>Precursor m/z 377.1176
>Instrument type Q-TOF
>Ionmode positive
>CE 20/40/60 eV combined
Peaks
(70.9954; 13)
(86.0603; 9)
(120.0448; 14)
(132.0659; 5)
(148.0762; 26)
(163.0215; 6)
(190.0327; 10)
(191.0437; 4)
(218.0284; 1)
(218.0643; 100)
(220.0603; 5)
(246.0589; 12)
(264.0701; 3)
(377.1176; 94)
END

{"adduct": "[M+H]+", "neutral_mass": "376.1093", "precursor_ion": "C18H21N2O5S+", "fragments": "246.0589 C13H12NO2S+; 218.0643 C12H12NOS+; 190.0327 C10H8NOS+", "formula": "C18H20N2O5S", "smiles": "CCOc1ccc(-c2nc(CC(=O)N3CCOC(C(=O)O)C3)cs2)cc1"}
